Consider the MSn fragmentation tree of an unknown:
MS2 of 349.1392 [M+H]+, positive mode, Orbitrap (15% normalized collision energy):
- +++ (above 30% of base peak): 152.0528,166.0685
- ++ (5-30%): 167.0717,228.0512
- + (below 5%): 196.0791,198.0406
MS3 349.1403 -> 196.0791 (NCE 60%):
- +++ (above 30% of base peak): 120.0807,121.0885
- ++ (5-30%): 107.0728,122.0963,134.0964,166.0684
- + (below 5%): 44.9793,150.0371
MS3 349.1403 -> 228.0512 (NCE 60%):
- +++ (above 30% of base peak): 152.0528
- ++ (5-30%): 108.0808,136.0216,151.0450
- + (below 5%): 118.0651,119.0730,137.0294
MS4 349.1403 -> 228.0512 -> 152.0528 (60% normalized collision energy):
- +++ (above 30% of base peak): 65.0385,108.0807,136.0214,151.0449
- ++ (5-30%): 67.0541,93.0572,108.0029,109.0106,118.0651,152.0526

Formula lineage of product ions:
C18H25N2OS2+ -(C8H11NS)-> C10H14NOS+
C18H25N2OS2+ -(C8H11N)-> C10H14NOS2+ -(C2H4OS)-> C8H10NS+
{"formula": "C18H24N2OS2", "name": "4-{[({[4-(dimethylamino)phenyl]sulfanyl}methoxy)methyl]sulfanyl}-N,N-dimethylaniline", "smiles": "CN(C)c1ccc(SCOCSc2ccc(N(C)C)cc2)cc1"}
